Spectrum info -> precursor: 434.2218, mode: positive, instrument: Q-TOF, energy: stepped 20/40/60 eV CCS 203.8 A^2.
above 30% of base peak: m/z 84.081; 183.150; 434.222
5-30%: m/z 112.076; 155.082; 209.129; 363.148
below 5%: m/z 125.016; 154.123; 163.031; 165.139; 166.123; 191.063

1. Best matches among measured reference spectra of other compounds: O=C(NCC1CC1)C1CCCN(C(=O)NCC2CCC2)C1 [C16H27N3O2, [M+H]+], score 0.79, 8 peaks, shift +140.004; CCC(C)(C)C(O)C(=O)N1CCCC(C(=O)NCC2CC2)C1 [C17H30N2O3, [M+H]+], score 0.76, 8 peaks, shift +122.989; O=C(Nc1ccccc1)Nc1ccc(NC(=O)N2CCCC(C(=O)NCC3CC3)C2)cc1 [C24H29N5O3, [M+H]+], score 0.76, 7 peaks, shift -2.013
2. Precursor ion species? [M+H]+
3. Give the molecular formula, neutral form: C23H32ClN3O3
4. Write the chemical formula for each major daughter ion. 363.148 C19H24ClN2O3+, 209.129 C11H17N2O2+, 183.150 C10H19N2O+, 155.082 C7H11N2O2+, 154.123 C9H16NO+, 125.016 C7H6Cl+, 112.076 C6H10NO+, 84.081 C5H10N+
5. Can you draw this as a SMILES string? C1CCC(C(=O)NCC2CC2)CN1C(=O)NCC1(c2cccc(Cl)c2)CCOCC1
6. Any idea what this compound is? N1-{[4-(3-chlorophenyl)oxan-4-yl]methyl}-N3-(cyclopropylmethyl)piperidine-1,3-dicarboxamide
